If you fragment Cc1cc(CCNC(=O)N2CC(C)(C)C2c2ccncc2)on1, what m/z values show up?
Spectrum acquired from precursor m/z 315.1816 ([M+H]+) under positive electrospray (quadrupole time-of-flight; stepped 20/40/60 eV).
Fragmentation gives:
msms <- data.frame(mz_values = c(315.1823, 107.0612, 134.0971, 163.1236, 80.0505, 93.0578, 153.0666, 110.0606, 92.0502, 79.0426, 161.1081, 146.0970),
  intensity_values = c(100, 79, 38, 32, 25, 21, 21, 15, 9, 8, 7, 5),
  annotation = c("C17H23N4O2+", "C6H7N2+", "C9H12N+", "C10H15N2+", "C5H6N+", "C6H7N+", "C7H9N2O2+", "C6H8NO+", "C6H6N+", "C5H5N+", "C10H13N2+", "C10H12N+"))
CCS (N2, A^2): 174.8
